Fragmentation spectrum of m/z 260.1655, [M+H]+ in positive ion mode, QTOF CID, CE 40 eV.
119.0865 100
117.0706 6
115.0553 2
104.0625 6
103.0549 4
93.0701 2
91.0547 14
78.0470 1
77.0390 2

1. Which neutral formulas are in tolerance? C13H22FNO3 (-0.6 ppm), C16H21NO2 (+3.8 ppm), C13H25NO2S (-9.2 ppm), C9H18FN7O (+9.8 ppm); 8 CHNOPSFCl formulas within 10 ppm
2. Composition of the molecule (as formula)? C16H21NO2
3. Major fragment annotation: 119.0865 C9H11+, 117.0706 C9H9+, 104.0625 C8H8+, 103.0549 C8H7+, 91.0547 C7H7+
4. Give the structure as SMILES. CCc1cccc(CN2C3CCC2C(C(=O)O)C3)c1
